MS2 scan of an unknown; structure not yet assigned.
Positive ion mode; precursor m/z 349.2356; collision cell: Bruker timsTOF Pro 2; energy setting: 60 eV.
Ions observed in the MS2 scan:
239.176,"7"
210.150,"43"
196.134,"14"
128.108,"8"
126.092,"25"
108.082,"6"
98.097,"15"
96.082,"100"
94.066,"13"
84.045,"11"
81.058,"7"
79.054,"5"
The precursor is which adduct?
[M+H]+
Exact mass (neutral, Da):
348.2274
Write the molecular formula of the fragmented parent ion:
C17H29N6O2+
Dominant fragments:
210.150 C12H20NO2+, 196.134 C11H18NO2+, 128.108 C7H14NO+, 126.092 C7H12NO+, 98.097 C6H12N+, 96.082 C6H10N+, 94.066 C6H8N+, 84.045 C4H6NO+
Which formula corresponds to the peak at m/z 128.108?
C7H14NO+
Which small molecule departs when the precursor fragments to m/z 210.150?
C5H9N5
Formula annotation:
C17H28N6O2
Number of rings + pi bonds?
7
Which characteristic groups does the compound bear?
amide, tertiary amine, piperidine, morpholine
Tentative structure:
CC1CN(C(=O)C2CCN(Cc3nnnn3C3CC3)CC2)CC(C)O1
